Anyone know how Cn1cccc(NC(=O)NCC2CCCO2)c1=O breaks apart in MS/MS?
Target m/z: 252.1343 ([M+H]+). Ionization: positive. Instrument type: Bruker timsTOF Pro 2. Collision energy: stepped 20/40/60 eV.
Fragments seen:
mz_array = [125.072, 151.051, 102.092, 95.061, 123.056, 110.048, 80.049, 85.066, 78.034, 68.050, 107.061, 82.053];
intensity_array = [100, 73, 21, 20, 12, 8, 5, 4, 4, 4, 4, 3];
label = ["C6H9N2O+", "C7H7N2O2+", "C5H12NO+", "C5H7N2+", "C6H7N2O+", "C5H6N2O+", "C5H6N+", "C5H9O+", "C5H4N+", "C4H6N+", "C6H7N2+", "C4H6N2+"]
Collision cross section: 152.8
